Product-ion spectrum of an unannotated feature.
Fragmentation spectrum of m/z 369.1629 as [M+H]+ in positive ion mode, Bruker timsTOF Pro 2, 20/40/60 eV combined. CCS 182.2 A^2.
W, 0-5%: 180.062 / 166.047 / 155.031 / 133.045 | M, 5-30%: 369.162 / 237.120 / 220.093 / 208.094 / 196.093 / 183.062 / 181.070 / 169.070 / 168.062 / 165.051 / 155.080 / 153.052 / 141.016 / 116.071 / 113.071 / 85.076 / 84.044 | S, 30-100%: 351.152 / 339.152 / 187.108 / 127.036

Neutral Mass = 368.1548
Precursor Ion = C18H23F2N2O4+
Fragments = 351.152 C18H21F2N2O3+; 339.152 C17H21F2N2O3+; 187.108 C8H15N2O3+; 183.062 C10H9F2O+; 127.036 C7H5F2+
Neutral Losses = H2O (water) to 351.152; CH2O (formaldehyde) to 339.152
Formula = C18H22F2N2O4
Rdbe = 8
Groups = ester; lactam; methoxy; secondary amine; benzene ring; aryl fluoride
Smiles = COC(=O)CCN1CCC(NC2CCOC2c2ccc(F)c(F)c2)C1=O
